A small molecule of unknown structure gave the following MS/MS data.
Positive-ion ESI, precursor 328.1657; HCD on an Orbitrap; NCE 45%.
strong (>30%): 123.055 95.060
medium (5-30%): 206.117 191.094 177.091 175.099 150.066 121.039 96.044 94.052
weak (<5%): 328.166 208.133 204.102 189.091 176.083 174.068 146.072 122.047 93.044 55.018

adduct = [M+H]+
neutral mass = 327.1583
precursor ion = C18H22N3O3+
fragments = 206.117 C12H16NO2+; 123.055 C6H7N2O+; 95.060 C5H7N2+
formula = C18H21N3O3
rdbe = 10
groups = amide; methoxy; benzene ring
smiles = COc1cc2c(cc1OC)CCN(C(=O)c1ccnnc1C)CC2
